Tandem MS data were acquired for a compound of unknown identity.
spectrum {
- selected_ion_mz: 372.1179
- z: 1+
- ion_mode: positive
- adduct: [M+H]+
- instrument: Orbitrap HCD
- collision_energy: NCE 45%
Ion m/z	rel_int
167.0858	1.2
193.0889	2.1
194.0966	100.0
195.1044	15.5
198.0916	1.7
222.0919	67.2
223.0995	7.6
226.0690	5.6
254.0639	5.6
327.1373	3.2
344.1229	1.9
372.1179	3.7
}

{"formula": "C22H17N3OS", "smiles": "C(c1cc(C)n(-c2ccccc2)c1C)=c1sc2nc3ccccc3n2c1=O", "name": "ITX3"}
